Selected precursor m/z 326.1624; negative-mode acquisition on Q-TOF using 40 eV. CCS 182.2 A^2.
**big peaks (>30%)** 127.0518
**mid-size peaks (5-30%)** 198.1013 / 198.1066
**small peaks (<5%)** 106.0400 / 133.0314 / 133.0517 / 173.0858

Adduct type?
[M-H]-
Exact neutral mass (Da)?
327.1695
Neutral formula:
C17H21N5O2
Give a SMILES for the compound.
CCNC(=O)CNC(=O)Nc1c2c(nn1-c1ccccc1)CCC2
